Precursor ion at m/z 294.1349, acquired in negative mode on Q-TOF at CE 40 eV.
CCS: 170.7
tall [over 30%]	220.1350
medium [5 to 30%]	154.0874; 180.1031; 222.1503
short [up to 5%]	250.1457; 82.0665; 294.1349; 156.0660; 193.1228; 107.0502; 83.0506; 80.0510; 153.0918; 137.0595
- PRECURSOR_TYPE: [M-H]-
- Which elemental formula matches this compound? C15H21NO5
- Peak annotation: 220.1350 C13H18NO2-, 180.1031 C10H14NO2-, 154.0874 C8H12NO2-
- Translate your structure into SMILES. O1CC2CN(C(=O)C3OCC4CCCC43)CC2(C(=O)O)C1
